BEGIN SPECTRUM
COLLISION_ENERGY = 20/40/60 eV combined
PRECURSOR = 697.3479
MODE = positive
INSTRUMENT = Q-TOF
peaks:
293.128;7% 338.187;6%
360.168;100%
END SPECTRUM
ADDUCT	[2M+Na]+
FORMULA	C20H23N3O2
GROUPS	amide, lactam, aniline nitrogen, benzene ring
SMILES	Cc1ccc(C(=O)N(C)C)cc1NC1CCN(c2ccccc2)C1=O
